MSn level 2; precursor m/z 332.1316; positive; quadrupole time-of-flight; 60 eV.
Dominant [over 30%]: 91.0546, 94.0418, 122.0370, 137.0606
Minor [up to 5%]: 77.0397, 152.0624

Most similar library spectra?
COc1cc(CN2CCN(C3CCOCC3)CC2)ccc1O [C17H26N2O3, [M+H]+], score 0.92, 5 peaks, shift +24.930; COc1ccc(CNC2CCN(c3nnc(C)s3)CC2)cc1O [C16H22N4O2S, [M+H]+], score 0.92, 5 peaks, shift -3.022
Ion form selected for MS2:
[M+H]+
Which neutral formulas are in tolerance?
C18H21NO3S (+0.3 ppm), C16H15F2N5O (-0.4 ppm), C11H18FN7O2S (+5.0 ppm), C17H24Cl2FN (-8.0 ppm); 54 CHNOPSFCl formulas within 10 ppm
Write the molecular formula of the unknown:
C18H21NO3S
Major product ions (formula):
137.0606 C8H9O2+; 122.0370 C7H6O2+; 94.0418 C6H6O+; 91.0546 C7H7+; 77.0397 C6H5+
Precursor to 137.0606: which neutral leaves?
C10H13NOS
Does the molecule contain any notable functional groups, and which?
amide; phenol; methoxy; thioether; benzene ring
Report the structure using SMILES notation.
COc1cc(CNC(=O)C(C)SCc2ccccc2)ccc1O
